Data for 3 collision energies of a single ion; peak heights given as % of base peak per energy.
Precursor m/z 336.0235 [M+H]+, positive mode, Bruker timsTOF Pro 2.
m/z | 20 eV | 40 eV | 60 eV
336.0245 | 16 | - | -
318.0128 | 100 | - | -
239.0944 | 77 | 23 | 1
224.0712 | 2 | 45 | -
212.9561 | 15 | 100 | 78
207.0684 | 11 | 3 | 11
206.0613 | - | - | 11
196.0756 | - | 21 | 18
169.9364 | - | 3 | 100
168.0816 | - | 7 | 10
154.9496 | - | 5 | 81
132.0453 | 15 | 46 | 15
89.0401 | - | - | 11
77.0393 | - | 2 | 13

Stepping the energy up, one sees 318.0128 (C15H13BrNO2+) lose its lead to 169.9364 (C6H3BrO+).
1. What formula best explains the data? C15H14BrNO3
2. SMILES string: c1(Br)ccc(C(=O)Nc2cccc(CO)c2)c(OC)c1
3. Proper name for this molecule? 4-bromo-N-[3-(hydroxymethyl)phenyl]-2-methoxybenzamide
